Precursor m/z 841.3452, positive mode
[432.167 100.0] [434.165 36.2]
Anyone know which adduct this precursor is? [2M+Na]+
Neutral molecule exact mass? 409.1768
Elemental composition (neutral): C20H28ClN3O4
MS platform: Bruker timsTOF Pro 2
Which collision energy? 40 eV
Collision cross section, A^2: 286.8
